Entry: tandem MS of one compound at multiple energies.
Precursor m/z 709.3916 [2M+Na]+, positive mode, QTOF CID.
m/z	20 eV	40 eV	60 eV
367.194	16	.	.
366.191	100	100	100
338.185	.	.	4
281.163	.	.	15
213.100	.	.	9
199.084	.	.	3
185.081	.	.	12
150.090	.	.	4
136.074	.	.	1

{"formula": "C18H25N5O2", "smiles": "c1cnnn1CC1(O)CCCN(CC(=O)NCc2cccc(C)c2)C1"}
